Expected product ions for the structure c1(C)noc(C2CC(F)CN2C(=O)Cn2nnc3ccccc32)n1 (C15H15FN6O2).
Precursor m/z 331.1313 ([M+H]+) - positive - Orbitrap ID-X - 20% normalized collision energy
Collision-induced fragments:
212.083	100% C9H11FN3O2+
219.093	60%
132.044	50%
88.056	14% C4H7FN+
69.045	9% C3H5N2+
331.131	8% C15H16FN6O2+
184.088	5% C8H11FN3O+
303.125	3%
104.049	3%
143.062	2% C6H8FN2O+
147.055	2%
98.047	2% C4H6N2O+
170.072	2% C7H9FN3O+
